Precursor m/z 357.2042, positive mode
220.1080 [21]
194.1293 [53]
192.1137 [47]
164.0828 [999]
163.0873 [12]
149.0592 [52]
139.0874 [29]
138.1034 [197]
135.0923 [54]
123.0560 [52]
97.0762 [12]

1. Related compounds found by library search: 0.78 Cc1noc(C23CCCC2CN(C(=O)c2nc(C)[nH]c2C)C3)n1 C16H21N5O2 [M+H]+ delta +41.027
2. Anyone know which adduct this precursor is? [M+H]+
3. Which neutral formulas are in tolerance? C13H27F3N6S (-0.2 ppm), C15H25FN6O3 (-0.8 ppm), C18H24N6O2 (+2.4 ppm), C15H28N6O2S (-7.1 ppm); 48 CHNOPSFCl formulas within 10 ppm
4. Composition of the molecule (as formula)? C18H24N6O2
5. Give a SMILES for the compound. C1(C(=O)Nc2cc(CC)nc(C)n2)CC(=O)N(C)C1c1cnn(C)c1C
6. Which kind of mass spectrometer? Bruker timsTOF Pro 2
7. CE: 40 eV
8. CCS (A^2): 194.7
